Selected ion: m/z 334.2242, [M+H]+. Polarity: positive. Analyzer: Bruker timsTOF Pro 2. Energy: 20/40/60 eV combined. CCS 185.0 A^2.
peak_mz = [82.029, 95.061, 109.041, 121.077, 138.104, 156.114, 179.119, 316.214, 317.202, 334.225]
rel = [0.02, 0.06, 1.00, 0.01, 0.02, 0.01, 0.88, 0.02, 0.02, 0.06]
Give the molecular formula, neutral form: C17H27N5O2. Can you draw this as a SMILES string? C(=O)(NC(CO)Cc1cnn(C)c1)c1cnn(C(CC)CC)c1C.
